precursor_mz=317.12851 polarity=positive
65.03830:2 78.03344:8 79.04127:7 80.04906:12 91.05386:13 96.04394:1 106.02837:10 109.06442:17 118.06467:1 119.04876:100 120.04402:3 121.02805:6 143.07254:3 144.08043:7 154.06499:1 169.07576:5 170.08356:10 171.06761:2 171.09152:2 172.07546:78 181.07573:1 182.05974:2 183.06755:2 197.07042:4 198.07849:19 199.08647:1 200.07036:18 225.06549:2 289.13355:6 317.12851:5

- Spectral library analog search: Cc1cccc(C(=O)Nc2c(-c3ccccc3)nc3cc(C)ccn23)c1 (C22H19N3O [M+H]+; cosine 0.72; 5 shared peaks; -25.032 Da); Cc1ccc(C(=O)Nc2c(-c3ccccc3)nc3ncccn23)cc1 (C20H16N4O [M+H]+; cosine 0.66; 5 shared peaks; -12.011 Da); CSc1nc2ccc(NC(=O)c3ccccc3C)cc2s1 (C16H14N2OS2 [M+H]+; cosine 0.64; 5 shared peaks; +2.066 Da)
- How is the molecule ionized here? [M+H]+
- Formula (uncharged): C20H16N2O2
- Molecular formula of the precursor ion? C20H17N2O2+
- Determine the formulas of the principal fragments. 198.07849 C12H10N2O+, 170.08356 C11H10N2+, 119.04876 C8H7O+, 106.02837 C6H4NO+, 91.05386 C7H7+, 80.04906 C5H6N+, 79.04127 C5H5N+, 78.03344 C5H4N+
- Best-matching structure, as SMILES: Cc1cccc(C(=O)Nc2ccc(C(=O)c3ccncc3)cc2)c1
- Instrument: Orbitrap ID-X
- Which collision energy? NCE 60
